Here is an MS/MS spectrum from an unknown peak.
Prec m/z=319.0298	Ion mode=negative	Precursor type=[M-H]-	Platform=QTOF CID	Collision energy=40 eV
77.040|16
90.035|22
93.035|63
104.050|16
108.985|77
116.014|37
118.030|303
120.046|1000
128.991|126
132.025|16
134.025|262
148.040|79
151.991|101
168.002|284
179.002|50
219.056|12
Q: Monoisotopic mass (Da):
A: 320.0364
Q: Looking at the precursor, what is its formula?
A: C15H9ClFN2O3-
Q: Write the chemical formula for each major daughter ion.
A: 168.002 C8H4ClFN-; 151.991 C7H3ClNO-; 148.040 C8H6NO2-; 134.025 C7H4NO2-; 128.991 C6H3ClF-; 120.046 C7H6NO-; 118.030 C7H4NO-; 108.985 C6H2Cl-
Q: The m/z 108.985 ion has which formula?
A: C6H2Cl-
Q: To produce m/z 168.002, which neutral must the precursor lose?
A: C7H5NO3
Q: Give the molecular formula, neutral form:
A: C15H10ClFN2O3
Q: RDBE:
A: 11
Q: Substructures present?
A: amide, benzene ring, aryl fluoride, aryl chloride
Q: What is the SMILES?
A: c12ccccc1oc(=O)n2CC(=O)Nc1ccc(Cl)cc1F
